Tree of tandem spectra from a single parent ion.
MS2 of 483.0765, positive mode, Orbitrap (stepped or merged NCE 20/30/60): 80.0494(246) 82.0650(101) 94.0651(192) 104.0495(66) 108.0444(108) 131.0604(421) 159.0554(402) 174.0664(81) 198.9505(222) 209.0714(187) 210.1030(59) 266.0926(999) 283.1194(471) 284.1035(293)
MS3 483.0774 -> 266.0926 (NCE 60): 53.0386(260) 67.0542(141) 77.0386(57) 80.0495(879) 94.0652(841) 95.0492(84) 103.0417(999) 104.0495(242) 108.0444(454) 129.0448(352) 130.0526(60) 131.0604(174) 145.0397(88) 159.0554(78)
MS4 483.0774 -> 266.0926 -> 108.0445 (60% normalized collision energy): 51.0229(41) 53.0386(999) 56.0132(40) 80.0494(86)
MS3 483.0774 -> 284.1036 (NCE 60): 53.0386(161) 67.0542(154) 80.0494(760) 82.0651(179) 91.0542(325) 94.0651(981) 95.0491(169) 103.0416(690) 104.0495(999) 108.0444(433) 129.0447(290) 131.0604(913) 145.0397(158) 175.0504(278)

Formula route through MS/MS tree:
C21H20BrN6O3+ -(C6H8BrN3O)-> C15H12N3O2+ -(C9H6N2O)-> C6H6NO+
- What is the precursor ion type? [M+H]+
- Formula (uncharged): C21H19BrN6O3
- What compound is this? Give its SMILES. C1C2CC(C(=O)Nc3cccc(Br)n3)N(C(=O)Cn3nc(C(N)=O)c4ccccc43)C12
- Assigned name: Complement factor D-IN-1
